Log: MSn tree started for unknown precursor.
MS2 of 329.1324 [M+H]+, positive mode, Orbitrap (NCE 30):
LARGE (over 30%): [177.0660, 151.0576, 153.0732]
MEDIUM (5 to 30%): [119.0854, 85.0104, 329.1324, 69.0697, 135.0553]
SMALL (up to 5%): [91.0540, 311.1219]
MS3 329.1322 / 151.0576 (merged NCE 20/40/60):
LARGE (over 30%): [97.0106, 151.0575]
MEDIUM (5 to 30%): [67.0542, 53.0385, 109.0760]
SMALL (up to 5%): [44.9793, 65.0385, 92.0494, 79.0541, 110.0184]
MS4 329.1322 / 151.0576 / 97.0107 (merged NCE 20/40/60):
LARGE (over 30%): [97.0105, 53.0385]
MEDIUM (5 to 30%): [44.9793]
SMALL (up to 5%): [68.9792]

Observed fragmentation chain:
C18H21N2O2S+, minus C9H10N2O2 gives C9H11S+, minus C4H6 gives C5H5S+
formula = C18H20N2O2S
smiles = CC(=O)Nc1cccc(NC(=O)C2(c3cccs3)CCCC2)c1
